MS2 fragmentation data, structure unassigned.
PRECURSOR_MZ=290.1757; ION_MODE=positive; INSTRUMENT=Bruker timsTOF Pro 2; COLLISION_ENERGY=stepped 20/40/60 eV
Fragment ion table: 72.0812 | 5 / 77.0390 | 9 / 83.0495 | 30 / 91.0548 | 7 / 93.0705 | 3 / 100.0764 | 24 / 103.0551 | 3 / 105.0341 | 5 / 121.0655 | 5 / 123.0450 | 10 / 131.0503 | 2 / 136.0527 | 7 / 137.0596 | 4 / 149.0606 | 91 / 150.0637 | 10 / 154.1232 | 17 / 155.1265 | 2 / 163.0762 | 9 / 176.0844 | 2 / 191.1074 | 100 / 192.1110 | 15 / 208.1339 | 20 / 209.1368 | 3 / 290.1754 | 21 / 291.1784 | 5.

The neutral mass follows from [M+H]+ as 290.1757 - 1.0073 = 289.1684 Da.
Filtering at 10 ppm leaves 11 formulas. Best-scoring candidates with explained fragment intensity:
C10H23N7OS -0.2 ppm, 88%
C17H23NO3 +2.2 ppm, 91%
C12H24ClN5O +5.1 ppm, 83%
Note: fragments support C17H23NO3 best. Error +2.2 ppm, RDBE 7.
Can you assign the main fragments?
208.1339 C12H18NO2+, loss of C5H6O
191.1074 C12H15O2+, loss of C5H9NO
149.0606 C9H9O2+, loss of C8H15NO
100.0764 C5H10NO+, loss of C12H14O2
83.0495 C5H7O+, loss of C12H17NO2
Best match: CC1CC1C(=O)NCC(C)(C)c1ccc2c(c1)OCCO2 [C17H23NO3]
